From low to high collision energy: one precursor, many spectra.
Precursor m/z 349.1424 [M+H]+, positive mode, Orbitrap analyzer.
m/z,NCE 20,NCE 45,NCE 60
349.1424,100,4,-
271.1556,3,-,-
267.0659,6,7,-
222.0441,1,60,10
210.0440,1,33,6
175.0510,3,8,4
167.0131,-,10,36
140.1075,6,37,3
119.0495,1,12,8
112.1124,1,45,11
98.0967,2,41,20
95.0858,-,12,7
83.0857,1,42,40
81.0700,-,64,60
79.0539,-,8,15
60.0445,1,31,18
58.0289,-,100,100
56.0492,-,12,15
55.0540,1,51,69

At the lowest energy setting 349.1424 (C17H22ClN4O2+) is the base peak; at the highest, 58.0289 (C2H4NO+) is.
1. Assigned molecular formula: C17H21ClN4O2
2. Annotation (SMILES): c1(OC)cc(-c2cn(CC(=O)NC3CCCCC3)nn2)ccc1Cl
